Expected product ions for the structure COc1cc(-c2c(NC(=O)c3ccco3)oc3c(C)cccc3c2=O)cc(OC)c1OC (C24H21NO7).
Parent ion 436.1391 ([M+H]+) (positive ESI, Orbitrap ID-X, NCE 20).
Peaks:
95.0122 [0.03] "C5H3O2+" / 343.1171 [0.09] / 368.1123 [0.08] "C20H18NO6+" / 436.1386 [1.00] "C24H22NO7+"
